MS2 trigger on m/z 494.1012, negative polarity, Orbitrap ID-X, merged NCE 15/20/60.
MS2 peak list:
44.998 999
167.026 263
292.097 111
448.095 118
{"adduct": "[M+HCOO]-", "neutral_mass": "449.1030", "formula": "C25H20ClNO5", "neutral_losses": "CH2O2 (formic acid from the adduct) to 448.095", "rdbe": "16", "smiles": "C(C)(C(=O)c1ccc(Cl)cc1)C1(O)C(=O)N(Cc2ccc3c(c2)OCO3)c2ccccc21", "name": "1-(1,3-benzodioxol-5-ylmethyl)-3-[2-(4-chlorophenyl)-1-methyl-2-oxoethyl]-3-hydroxy-1,3-dihydro-2H-indol-2-one"}
